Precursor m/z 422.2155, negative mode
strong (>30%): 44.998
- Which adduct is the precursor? [M+HCOO]-
- What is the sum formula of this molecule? C17H27N7O3
- Suggested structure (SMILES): CN(C)C(=O)NCCN(C)c1ncnc2c1ncn2CC(O)C1CCCO1
- Which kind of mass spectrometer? Orbitrap ID-X
- CE: NCE 20
